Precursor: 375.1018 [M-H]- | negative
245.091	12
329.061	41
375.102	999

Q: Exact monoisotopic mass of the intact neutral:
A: 376.1093
Q: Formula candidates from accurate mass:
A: C18H20N2O5S (-0.6 ppm), C13H20F4N2O4S (+2.9 ppm), C13H23F3N2O3S2 (-3.0 ppm); 72 CHNOPSFCl formulas within 5 ppm
Q: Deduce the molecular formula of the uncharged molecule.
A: C18H20N2O5S
Q: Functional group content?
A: lactam, methoxy, aniline nitrogen, sulfonamide, benzene ring
Q: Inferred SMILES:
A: COc1ccc(OC)c(S(=O)(=O)Nc2cccc(N3CCCC3=O)c2)c1
Q: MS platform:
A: Orbitrap ID-X
Q: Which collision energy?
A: NCE 20%
